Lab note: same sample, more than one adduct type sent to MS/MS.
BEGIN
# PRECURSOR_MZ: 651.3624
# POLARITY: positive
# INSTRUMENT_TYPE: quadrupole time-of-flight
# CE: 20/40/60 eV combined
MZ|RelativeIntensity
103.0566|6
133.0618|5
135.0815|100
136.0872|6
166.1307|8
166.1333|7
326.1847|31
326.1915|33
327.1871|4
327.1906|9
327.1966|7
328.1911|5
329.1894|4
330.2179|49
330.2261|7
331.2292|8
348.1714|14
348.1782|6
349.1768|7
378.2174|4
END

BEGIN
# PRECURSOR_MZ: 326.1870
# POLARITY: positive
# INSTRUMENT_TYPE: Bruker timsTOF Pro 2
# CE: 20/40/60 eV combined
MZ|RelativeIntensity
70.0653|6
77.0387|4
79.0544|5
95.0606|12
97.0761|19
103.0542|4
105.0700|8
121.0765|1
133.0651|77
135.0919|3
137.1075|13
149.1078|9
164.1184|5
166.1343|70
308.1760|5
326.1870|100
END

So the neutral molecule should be 325.1776 from 651.3624 as [2M+H]+; 325.1797 from 326.1870 as [M+H]+.
Assigned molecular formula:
C19H23N3O2
Main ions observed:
from the [M+H]+ precursor, 166.1343 C9H16N3+; 137.1075 C8H13N2+; 133.0651 C9H9O+; 97.0761 C5H9N2+; 95.0606 C5H7N2+
Tentative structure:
Cc1cc(C2CCCN(C(=O)Cc3ccc4c(c3)CCO4)C2)n[nH]1
